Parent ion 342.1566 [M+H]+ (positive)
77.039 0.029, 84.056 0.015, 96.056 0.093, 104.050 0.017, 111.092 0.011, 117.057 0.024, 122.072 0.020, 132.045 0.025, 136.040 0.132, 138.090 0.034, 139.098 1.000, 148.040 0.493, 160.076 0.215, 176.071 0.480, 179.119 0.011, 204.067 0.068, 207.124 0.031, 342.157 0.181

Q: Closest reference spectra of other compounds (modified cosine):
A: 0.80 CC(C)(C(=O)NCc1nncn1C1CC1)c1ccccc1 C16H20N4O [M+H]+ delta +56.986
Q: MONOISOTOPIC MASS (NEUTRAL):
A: 341.1488
Q: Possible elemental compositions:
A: C11H25Cl2N7O (-1.3 ppm), C17H19N5O3 (+1.6 ppm), C12H19F4N5O2 (+5.4 ppm); 44 CHNOPSFCl formulas within 10 ppm
Q: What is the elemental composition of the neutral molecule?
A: C17H19N5O3
Q: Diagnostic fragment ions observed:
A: 77.039 = phenyl
Q: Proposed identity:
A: 3-(4-{3-methyl-5H,6H,7H,8H-[1,2,4]triazolo[4,3-a]pyrazin-7-yl}-4-oxobutyl)-2,3-dihydro-1,3-benzoxazol-2-one
Q: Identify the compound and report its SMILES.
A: Cc1nnc2n1CCN(C(=O)CCCn1c(=O)oc3ccccc31)C2
Q: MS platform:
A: Bruker timsTOF Pro 2
Q: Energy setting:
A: 40 eV
Q: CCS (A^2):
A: 173.4
